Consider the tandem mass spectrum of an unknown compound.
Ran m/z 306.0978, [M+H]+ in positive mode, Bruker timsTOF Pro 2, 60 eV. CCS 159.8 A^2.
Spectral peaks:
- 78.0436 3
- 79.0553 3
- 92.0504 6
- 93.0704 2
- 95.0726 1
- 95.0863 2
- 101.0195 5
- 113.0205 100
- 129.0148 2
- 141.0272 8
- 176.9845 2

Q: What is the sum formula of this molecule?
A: C13H17F2NO3S
Q: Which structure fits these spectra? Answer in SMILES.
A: CC1CC(CNS(=O)(=O)c2cc(F)ccc2F)CCO1
Q: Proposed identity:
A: 2,5-difluoro-N-[(2-methyloxan-4-yl)methyl]benzene-1-sulfonamide
